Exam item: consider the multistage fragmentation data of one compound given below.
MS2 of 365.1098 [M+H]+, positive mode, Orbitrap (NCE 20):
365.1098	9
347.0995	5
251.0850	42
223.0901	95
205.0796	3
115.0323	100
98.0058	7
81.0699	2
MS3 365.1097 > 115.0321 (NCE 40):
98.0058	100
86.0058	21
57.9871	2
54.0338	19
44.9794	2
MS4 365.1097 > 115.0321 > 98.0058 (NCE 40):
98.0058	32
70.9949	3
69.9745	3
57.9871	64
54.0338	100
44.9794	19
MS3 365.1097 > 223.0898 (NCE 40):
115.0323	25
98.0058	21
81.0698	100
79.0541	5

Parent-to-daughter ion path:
C16H21N4O2S2+ -(C12H14N2O2S)-> C4H7N2S+ -(H3N)-> C4H4NS+
C16H21N4O2S2+ -(C5H6N2OS)-> C11H15N2OS+
Formula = C16H20N4O2S2
Smiles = O=C(NCc1nccs1)C1CCC(C(=O)NCc2nccs2)CC1
